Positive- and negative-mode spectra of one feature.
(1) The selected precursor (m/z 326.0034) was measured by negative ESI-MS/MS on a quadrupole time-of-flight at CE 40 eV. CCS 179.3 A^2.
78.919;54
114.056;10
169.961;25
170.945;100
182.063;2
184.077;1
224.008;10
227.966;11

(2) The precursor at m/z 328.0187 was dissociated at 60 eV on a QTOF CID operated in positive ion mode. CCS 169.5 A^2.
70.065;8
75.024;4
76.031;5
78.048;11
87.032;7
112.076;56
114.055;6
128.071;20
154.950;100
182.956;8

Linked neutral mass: 327.0107 from 326.0034 as [M-H]-, 327.0114 from 328.0187 as [M+H]+
Q: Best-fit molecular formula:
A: C13H14BrNO4
Q: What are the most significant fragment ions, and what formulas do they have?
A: from the [M-H]- precursor, 227.966 C8H7BrNO2-, 224.008 C10H11BrN-, 170.945 C6H4BrO-, 114.056 C5H8NO2-, 78.919 Br-
Q: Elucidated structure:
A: O=C(O)C1CCN(C(=O)COc2cccc(Br)c2)C1
Q: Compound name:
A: 1-[2-(3-bromophenoxy)acetyl]pyrrolidine-3-carboxylic acid
